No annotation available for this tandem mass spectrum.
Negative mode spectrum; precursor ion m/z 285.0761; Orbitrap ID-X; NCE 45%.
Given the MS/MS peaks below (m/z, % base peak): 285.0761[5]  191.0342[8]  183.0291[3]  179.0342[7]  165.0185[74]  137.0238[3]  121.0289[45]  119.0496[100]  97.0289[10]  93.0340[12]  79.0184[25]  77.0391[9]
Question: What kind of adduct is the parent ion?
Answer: [M-H]-
Question: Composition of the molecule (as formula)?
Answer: C16H14O5
Question: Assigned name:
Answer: Poriol
Question: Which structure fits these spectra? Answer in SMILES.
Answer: Cc1c(O)cc2c(c1O)C(=O)CC(c1ccc(O)cc1)O2
